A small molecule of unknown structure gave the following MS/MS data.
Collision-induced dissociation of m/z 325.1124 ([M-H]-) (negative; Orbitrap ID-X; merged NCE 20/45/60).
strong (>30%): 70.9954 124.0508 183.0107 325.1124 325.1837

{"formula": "C17H18N4OS", "smiles": "Cc1ccccc1-c1nc(C)c(CNC(=O)Cn2cccn2)s1"}
